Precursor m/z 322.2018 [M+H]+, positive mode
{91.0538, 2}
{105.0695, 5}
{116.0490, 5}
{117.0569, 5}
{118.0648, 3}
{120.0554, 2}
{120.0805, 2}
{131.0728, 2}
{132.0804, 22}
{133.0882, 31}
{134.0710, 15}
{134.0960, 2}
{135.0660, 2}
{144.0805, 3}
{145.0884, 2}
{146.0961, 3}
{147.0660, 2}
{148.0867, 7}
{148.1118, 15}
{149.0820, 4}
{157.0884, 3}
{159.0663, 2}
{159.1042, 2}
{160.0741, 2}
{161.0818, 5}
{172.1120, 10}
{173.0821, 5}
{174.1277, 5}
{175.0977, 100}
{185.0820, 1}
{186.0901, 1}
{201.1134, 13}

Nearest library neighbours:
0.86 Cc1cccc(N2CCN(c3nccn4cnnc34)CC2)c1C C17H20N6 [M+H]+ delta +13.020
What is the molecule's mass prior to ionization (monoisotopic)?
321.1953
What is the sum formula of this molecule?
C19H23N5
Which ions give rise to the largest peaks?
201.1134 C11H13N4+, 175.0977 C9H11N4+, 172.1120 C12H14N+, 148.1118 C10H14N+, 134.0710 C7H8N3+, 133.0882 C9H11N+, 132.0804 C9H10N+, 105.0695 C8H9+
The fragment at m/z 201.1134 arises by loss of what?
C8H11N
RDBE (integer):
11
Structure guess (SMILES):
Cc1cccc(N2CCN(c3nc4cccnc4n3C)CC2)c1C
Instrument:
Orbitrap ID-X
Which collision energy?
NCE 60
